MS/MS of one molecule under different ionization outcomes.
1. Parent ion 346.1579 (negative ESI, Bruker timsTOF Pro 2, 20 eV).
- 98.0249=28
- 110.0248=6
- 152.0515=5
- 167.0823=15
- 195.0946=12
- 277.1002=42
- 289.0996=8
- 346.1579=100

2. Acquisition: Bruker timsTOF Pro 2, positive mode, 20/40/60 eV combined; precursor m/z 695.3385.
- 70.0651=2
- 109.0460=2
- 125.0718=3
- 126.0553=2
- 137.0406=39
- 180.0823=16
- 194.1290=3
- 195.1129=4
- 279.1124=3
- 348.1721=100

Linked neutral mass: 347.1652 from 346.1579 as [M-H]-, 347.1656 from 695.3385 as [2M+H]+
{"formula": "C18H22FN3O3", "fragments": "from the [M-H]- precursor, 289.0996 C15H14FN2O3-; 277.1002 C14H14FN2O3-; 195.0946 C10H12FN2O-; 167.0823 C8H11N2O2-; 98.0249 C4H4NO2-", "name": "N-{2-[(1-cyclopropyl-5-oxopyrrolidin-3-yl)formamido]ethyl}-3-fluoro-4-methylbenzamide", "smiles": "Cc1ccc(C(=O)NCCNC(=O)C2CC(=O)N(C3CC3)C2)cc1F"}
